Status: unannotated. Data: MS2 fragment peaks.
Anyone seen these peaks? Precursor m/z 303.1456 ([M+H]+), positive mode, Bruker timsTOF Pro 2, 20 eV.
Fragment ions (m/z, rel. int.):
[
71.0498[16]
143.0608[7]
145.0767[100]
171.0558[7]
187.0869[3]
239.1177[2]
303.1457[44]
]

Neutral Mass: 302.1379
Precursor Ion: C15H19N4O3+
Fragments: 143.0608 C9H7N2+, 71.0498 C4H7O+
Formula: C15H18N4O3
Rdbe: 9
Groups: amide, alcohol, benzene ring
Smiles: n1nc(CO)cn1-c1ccc(NC(=O)CC2CCCO2)cc1
Name: N-{4-[4-(hydroxymethyl)-1H-1,2,3-triazol-1-yl]phenyl}-2-(oxolan-2-yl)acetamide
